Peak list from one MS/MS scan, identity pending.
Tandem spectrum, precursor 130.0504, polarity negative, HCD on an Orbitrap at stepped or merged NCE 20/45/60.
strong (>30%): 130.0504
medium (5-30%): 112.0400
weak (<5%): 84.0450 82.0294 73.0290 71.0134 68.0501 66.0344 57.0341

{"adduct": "[M-H]-", "formula": "C5H9NO3", "class": "Amino acids, peptides, and analogues", "groups": "carboxylic acid, alcohol, secondary amine, pyrrolidine", "smiles": "O=C(O)C1CC(O)CN1", "name": "cis-4-Hydroxy-D-proline"}
